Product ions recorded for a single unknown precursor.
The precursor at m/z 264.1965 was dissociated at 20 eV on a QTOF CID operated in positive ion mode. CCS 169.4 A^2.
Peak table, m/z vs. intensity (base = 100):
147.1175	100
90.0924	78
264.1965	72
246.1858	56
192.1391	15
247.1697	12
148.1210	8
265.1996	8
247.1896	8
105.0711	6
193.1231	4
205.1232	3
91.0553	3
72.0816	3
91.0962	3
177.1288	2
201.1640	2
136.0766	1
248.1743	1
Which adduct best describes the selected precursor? [M+H]+. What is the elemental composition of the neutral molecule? C16H25NO2. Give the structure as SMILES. c1(CC(=O)NC(C)CCO)ccc(CC(C)C)cc1.
